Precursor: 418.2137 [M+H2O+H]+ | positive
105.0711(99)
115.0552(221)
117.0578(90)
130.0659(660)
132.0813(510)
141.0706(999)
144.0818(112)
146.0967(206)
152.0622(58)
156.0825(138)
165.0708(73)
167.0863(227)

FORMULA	C25H25N3O2
FRAGMENTS	167.0863 C13H11+; 156.0825 C11H10N+; 146.0967 C10H12N+; 144.0818 C10H10N+; 141.0706 C11H9+; 132.0813 C9H10N+; 130.0659 C9H8N+; 115.0552 C9H7+
SMILES	Cc1nnc(C2Cc3ccccc3CN2CC(O)Cc2ccc3ccccc3c2)o1
INSTRUMENT	Bruker timsTOF Pro 2
COLLISION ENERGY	60 eV
CCS	197.9
